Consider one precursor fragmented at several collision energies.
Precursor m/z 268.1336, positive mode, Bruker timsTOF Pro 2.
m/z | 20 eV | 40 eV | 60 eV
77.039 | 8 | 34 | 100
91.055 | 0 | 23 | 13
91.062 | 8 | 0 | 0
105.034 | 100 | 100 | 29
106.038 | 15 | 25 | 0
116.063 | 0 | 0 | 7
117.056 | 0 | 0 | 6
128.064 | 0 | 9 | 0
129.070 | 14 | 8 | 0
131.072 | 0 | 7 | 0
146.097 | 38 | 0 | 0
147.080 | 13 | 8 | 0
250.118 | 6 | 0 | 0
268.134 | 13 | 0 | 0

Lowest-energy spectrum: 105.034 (C7H5O+) on top. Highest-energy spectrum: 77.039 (C6H5+) on top.
{"adduct": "[M+H-2H2O]+", "formula": "C17H21NO4", "smiles": "CCOC1CC2CCC(C1)N2C(=O)c1ccc(C(=O)O)cc1"}
